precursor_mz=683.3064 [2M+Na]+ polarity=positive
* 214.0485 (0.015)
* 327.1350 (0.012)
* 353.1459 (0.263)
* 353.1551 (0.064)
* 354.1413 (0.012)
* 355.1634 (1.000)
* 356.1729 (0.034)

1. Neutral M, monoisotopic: 330.1580
2. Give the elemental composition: C18H22N2O4
3. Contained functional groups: amide, alcohol, benzene ring
4. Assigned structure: Cc1ccc(-c2ocnc2C(=O)NCC(O)C2CCOCC2)cc1
5. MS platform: Bruker timsTOF Pro 2
6. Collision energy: 60 eV
7. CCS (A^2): 253.3
